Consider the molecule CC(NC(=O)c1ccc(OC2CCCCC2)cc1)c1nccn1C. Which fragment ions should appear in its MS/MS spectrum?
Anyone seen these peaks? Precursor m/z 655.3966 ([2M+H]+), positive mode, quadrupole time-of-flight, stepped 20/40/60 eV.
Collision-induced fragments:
109.076 237 C6H9N2+
121.029 167 C7H5O2+
203.107 58 C13H15O2+
328.202 999 C19H26N3O2+
